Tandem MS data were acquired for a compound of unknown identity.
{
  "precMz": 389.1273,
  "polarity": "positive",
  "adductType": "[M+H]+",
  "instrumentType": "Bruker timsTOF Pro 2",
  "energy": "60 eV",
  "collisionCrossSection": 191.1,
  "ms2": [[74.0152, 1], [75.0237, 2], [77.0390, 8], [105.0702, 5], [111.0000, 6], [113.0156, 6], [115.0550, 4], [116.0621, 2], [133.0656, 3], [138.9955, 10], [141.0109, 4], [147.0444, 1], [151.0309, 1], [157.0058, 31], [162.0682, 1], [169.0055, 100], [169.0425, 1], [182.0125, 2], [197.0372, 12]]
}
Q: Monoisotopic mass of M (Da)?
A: 388.1190
Q: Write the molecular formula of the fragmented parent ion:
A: C20H22ClN2O4+
Q: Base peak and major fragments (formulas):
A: 197.0372 C10H10ClO2+, 169.0055 C8H6ClO2+, 157.0058 C7H6ClO2+
Q: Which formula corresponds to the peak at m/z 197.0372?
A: C10H10ClO2+
Q: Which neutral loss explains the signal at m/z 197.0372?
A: C10H12N2O2
Q: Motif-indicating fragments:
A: 77.0390 = phenyl
Q: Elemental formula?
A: C20H21ClN2O4
Q: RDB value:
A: 11
Q: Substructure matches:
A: amide; aniline nitrogen; benzene ring; aryl chloride
Q: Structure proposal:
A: CNC(=O)C1CN(Cc2cc(Cl)c3c(c2)OCCCO3)c2ccccc2O1
